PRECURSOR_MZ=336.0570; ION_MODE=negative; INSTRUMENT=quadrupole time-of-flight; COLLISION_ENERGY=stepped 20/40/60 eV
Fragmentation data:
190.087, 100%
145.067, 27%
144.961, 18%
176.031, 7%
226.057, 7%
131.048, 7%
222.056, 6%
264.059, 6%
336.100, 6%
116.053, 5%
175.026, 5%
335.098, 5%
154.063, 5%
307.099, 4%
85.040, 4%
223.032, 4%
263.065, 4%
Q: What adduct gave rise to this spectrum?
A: [M-H]-
Q: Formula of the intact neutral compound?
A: C17H17Cl2NO2
Q: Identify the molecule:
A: 2,6-dichloro-N-(2-hydroxy-4-phenylbutyl)benzamide
Q: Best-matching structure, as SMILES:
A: c1cccc(CCC(O)CNC(=O)c2c(Cl)cccc2Cl)c1
